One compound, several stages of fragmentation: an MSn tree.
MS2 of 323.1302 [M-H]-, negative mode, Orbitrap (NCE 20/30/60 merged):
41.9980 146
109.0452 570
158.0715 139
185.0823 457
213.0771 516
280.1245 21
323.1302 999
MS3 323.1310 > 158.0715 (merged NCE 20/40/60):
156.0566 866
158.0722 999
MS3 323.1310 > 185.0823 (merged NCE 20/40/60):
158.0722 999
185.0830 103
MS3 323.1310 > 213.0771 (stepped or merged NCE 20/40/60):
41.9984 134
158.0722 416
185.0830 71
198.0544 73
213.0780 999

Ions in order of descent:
C18H16FN4O- -(C9H8FNO)-> C9H8N3-
C18H16FN4O- -(C8H7FO)-> C10H9N4-
C18H16FN4O- -(C7H7F)-> C11H9N4O-
1. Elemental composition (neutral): C18H17FN4O
2. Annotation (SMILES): Cn1nccc1-c1cncc(CNC(=O)Cc2ccc(F)cc2)c1
